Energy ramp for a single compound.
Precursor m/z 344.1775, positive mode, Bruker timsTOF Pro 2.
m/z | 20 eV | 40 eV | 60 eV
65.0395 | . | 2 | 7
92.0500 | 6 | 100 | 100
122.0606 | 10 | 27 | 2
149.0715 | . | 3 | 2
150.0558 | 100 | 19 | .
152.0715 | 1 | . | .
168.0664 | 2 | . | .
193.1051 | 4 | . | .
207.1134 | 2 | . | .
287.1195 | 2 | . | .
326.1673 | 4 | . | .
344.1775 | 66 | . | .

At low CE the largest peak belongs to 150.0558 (C8H8NO2+); by high CE, 92.0500 (C6H6N+) is largest.
Adduct	[M+H]+
Fragments	150.0558 C8H8NO2+, 92.0500 C6H6N+
Formula	C19H22FN3O2
Smiles	COc1cc(C)cnc1C(=O)N1CCN(c2cccc(F)c2)CC1C
